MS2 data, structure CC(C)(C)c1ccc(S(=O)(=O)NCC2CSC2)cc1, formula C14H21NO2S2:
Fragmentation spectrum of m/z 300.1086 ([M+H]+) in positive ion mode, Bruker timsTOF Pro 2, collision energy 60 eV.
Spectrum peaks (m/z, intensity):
77.039 42 C6H5+; 79.055 26 C6H7+; 85.011 2 C4H5S+; 87.027 4 C4H7S+; 91.055 100; 93.070 7; 103.055 21; 105.070 73; 107.086 2; 115.055 26 C9H7+; 117.070 39 C9H9+; 118.078 17 C9H10+; 131.086 8 C10H11+; 133.102 4 C10H13+; 138.014 2
